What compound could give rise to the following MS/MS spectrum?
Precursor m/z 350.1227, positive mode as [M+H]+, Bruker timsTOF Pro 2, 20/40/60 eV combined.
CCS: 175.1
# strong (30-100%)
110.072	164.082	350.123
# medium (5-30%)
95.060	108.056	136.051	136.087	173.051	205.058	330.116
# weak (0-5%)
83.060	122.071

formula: C16H14F3N5O
smiles: Cn1cc(N2CCC(Nc3ccc(C(F)(F)F)c(C#N)c3)C2=O)cn1
